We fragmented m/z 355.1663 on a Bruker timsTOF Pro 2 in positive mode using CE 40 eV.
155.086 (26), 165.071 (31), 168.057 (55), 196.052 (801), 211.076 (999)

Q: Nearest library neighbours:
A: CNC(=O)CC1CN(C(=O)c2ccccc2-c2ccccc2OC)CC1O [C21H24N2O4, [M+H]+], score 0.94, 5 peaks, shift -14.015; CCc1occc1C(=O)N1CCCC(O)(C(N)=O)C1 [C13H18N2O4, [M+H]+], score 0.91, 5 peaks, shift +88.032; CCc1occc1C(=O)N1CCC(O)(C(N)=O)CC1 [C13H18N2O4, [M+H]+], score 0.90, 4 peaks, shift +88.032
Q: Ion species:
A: [M+H]+
Q: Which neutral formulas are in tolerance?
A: C20H22N2O4 (+3.0 ppm), C15H23ClN6O2 (+5.4 ppm), C12H24ClF5N4 (-5.5 ppm); 65 CHNOPSFCl formulas within 10 ppm
Q: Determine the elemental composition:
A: C20H22N2O4
Q: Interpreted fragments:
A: 211.076 C14H11O2+; 196.052 C13H8O2+; 168.057 C12H8O+
Q: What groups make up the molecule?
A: amide, alcohol, methoxy, benzene ring, pyrrolidine
Q: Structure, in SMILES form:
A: COc1ccccc1-c1ccccc1C(=O)N1CC(O)C(CC(N)=O)C1
